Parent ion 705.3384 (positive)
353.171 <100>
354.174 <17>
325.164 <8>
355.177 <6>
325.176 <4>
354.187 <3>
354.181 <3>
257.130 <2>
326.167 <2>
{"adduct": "[2M+H]+", "formula": "C18H20N6O2", "fragments": "353.171 C18H21N6O2+, 325.176 C17H21N6O+", "name": "rac-N-[(1R,2R)-2-hydroxy-4-[(1H-imidazol-1-yl)methyl]cyclopentyl]-4-(1H-1,2,3-triazol-1-yl)benzamide", "smiles": "O=C(NC1CC(Cn2ccnc2)CC1O)c1ccc(-n2ccnn2)cc1", "instrument": "Bruker timsTOF Pro 2", "collision_energy": "40 eV", "ccs": "255.0"}
